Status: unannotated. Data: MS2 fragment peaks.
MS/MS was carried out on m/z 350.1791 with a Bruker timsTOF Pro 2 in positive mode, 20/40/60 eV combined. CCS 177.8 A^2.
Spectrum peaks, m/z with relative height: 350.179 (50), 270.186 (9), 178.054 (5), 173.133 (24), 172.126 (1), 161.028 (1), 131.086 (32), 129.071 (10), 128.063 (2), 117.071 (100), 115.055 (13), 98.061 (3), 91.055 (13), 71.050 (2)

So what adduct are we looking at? [M+H]+. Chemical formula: C19H27NO3S. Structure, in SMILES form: CC(C)C1CC(CNC(=O)C2(S(C)(=O)=O)CCC2)c2ccccc21. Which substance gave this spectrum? 1-methanesulfonyl-N-{[(1R,3S)-3-(propan-2-yl)-2,3-dihydro-1H-inden-1-yl]methyl}cyclobutane-1-carboxamide.
